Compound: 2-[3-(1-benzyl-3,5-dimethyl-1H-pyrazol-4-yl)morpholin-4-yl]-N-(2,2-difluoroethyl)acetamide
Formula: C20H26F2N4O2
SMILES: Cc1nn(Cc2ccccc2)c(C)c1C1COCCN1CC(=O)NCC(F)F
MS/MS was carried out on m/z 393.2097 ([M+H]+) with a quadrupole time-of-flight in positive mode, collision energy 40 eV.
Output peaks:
Major [> 30 %]: 91.054 98.060
Moderate [5–30 %]: 72.044 165.084 199.123 207.094 213.139 229.134
Collision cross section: 188.1
